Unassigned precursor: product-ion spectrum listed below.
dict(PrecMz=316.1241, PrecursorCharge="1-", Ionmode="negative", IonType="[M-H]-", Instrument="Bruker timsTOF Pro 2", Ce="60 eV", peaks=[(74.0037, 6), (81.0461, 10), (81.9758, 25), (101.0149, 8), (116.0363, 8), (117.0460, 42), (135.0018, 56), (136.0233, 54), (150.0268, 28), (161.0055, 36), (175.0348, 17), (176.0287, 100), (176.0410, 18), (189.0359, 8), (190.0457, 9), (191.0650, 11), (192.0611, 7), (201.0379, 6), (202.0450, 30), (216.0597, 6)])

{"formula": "C15H19N5OS", "smiles": "CCc1cc2c(NC(CO)c3ccnn3C)nc(C)nc2s1"}
